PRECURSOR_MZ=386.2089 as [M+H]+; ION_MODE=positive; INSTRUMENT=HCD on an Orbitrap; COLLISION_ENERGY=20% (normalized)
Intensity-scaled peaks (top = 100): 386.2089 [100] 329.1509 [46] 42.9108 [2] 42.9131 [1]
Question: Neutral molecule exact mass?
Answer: 385.2015
Question: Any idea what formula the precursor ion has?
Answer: C22H24N7+
Question: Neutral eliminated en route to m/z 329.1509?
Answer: C3H7N
Question: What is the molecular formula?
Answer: C22H23N7
Question: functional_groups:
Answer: tertiary amine; aniline nitrogen; benzene ring; piperazine; pyrazole; pyrimidine
Question: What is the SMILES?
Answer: CN1CCN(c2nc(Nc3ccccc3)c3cnn(-c4ccccc4)c3n2)CC1
